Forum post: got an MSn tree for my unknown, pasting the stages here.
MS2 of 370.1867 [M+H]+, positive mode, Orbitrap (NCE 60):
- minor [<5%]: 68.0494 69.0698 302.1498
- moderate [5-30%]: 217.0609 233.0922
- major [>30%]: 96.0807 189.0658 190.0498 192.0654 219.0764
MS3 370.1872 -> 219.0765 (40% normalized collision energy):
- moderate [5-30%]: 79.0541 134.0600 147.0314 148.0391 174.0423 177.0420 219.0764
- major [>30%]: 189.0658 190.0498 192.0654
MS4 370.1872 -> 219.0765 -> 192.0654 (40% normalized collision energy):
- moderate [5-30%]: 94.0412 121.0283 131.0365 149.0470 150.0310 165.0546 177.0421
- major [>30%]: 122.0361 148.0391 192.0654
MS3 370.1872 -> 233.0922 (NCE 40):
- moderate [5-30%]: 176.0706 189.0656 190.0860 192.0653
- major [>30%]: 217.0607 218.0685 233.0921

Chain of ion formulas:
C19H24N5O3+ -(C8H13N3)-> C11H11N2O3+ -(CHN)-> C10H10NO3+
C19H24N5O3+ -(C7H11N3)-> C12H13N2O3+
FORMULA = C19H23N5O3
SMILES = COc1cc2nc(CN3CCCC(n4ccnc4)C3)[nH]c(=O)c2cc1OC
